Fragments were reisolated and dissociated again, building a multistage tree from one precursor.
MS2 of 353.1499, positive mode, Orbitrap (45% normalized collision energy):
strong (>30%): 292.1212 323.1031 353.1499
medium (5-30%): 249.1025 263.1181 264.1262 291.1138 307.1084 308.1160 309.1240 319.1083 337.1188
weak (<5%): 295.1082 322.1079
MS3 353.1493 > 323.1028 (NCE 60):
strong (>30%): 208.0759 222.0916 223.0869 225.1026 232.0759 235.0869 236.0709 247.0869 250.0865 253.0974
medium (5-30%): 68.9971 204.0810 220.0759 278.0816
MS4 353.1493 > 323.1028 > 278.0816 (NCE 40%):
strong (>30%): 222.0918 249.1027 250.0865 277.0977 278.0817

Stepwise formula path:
C20H21N2O4+ -(C2H6)-> C18H15N2O4+ -(CH3NO)-> C17H12NO3+
{"adduct": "[M+H]+", "formula": "C20H20N2O4", "smiles": "Oc1cccc(-c2cnc(N)c(-c3cc(OC)c(OC)c(OC)c3)c2)c1"}
